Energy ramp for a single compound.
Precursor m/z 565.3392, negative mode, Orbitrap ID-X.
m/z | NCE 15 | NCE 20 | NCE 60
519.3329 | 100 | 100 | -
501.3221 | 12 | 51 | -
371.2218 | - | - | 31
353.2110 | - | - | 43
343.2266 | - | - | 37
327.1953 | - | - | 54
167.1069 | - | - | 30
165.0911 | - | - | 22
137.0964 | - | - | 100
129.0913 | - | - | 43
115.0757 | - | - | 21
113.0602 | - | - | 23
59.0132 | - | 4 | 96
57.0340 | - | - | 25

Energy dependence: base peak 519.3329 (C30H47O7-) at low CE -> 137.0964 (C9H13O-) at high CE.
Q: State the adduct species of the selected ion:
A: [M+HCOO]-
Q: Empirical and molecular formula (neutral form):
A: C30H48O7
Q: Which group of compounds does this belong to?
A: Lipids and lipid-like molecules / Steroids and steroid derivatives
Q: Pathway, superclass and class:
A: Terpenoids / Triterpenoids
Q: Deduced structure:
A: CC(C)(O)CCC(=O)C(C)(O)C1C(O)CC2(C)C3CC=C4C(CC(O)C(O)C4(C)C)C3(C)C(=O)CC12C
Q: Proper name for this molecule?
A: Cucurbitacin IIb
